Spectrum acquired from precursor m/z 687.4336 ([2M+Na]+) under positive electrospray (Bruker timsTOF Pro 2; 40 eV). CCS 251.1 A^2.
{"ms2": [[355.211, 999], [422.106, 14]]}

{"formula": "C18H28N4O2"}
